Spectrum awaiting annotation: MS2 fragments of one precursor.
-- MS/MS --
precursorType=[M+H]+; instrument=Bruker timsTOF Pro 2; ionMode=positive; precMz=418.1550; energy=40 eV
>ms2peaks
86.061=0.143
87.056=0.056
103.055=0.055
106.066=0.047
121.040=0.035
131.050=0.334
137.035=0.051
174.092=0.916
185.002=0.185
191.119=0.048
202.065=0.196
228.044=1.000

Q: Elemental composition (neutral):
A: C19H23N5O4S
Q: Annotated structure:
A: CN(C)S(=O)(=O)c1ccc(NC(=O)N2CCNC(=O)CC2c2ccccc2)nc1
